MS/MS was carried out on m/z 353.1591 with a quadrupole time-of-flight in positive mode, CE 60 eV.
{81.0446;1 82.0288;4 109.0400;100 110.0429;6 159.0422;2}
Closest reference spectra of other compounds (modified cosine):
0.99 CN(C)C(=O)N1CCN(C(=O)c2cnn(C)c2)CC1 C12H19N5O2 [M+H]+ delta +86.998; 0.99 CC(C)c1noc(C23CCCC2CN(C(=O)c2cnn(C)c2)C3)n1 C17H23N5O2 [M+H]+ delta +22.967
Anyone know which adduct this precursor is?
[M+H]+
What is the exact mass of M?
352.1511
Candidate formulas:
C16H26F2O4S (-0.5 ppm), C13H21N8O2P (-1.9 ppm), C17H19F3N4O (+2.1 ppm), C14H20N6O5 (+6.5 ppm); 59 CHNOPSFCl formulas within 10 ppm
What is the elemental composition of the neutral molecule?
C17H19F3N4O
Going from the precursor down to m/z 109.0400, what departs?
C12H15F3N2
What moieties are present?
amide, tertiary amine, benzene ring, piperazine, pyrazole, trifluoromethyl
Top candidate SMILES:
Cn1cc(C(=O)N2CCN(Cc3ccc(C(F)(F)F)cc3)CC2)cn1
